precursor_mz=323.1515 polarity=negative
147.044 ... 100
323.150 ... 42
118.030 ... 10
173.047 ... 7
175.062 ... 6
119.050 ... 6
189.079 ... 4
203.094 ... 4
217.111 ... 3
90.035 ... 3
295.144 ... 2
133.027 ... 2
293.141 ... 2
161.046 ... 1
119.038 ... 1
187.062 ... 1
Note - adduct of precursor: [M-H]-
What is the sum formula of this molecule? C18H20N4O2
Can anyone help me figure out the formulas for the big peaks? 203.094 C10H11N4O-, 189.079 C9H9N4O-, 175.062 C8H7N4O-, 173.047 C8H5N4O-, 119.050 C8H7O-
Structural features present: tertiary amine, benzene ring, morpholine, pyrazole, pyrimidine
SMILES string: CC1COC(c2ccccc2)CN1Cc1cc(=O)n2nccc2[nH]1
Instrument: Bruker timsTOF Pro 2
Energy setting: 40 eV
Collision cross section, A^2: 183.6
